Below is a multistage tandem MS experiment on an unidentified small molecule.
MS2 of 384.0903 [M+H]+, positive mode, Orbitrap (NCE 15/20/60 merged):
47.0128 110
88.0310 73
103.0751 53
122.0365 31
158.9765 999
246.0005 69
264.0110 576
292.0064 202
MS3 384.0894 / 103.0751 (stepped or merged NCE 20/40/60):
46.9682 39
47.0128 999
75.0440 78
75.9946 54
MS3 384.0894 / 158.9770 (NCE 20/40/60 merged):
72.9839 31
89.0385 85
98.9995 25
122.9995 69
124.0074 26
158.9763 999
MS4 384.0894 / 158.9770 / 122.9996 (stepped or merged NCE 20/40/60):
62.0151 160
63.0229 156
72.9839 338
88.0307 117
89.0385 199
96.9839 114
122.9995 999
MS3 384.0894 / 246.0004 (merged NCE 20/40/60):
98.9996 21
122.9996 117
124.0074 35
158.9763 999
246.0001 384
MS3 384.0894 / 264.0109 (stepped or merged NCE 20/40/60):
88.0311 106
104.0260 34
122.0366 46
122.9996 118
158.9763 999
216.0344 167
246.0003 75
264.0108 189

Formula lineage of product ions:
C15H25Cl2NO4P+, minus C10H14Cl2NO2P gives C5H11O2+
C15H25Cl2NO4P+, minus C8H20NO4P gives C7H5Cl2+, minus ClH gives C7H4Cl+
C15H25Cl2NO4P+, minus C5H14O4 gives C10H11Cl2NP+
C15H25Cl2NO4P+, minus C5H12O3 gives C10H13Cl2NOP+
Write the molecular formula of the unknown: C15H24Cl2NO4P. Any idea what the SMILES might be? CCOC(OCC)P(=O)(O)CCCNCc1ccc(Cl)c(Cl)c1.
